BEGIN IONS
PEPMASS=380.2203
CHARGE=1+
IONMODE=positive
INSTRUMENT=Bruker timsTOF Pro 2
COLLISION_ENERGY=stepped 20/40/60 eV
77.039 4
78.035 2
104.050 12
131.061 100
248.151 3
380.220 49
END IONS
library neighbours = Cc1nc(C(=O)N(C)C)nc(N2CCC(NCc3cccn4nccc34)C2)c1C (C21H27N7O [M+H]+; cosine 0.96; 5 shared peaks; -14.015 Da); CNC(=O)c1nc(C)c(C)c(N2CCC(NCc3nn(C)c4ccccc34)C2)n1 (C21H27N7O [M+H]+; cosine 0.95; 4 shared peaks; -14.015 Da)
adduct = [M+H]+
candidate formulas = C22H28F3NO (+1.9 ppm), C20H25N7O (+2.5 ppm), C12H29F4N7S (-2.9 ppm), C12H26F5N7O (+3.0 ppm); 41 CHNOPSFCl formulas within 10 ppm
formula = C20H25N7O
fragments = 131.061 C8H7N2+
groups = amide, secondary amine, pyridine, pyrrolidine, pyrazole, pyrimidine
smiles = c1ccc(CNC2CCN(c3nc(C(=O)NC)nc(C)c3C)C2)c2ccnn12
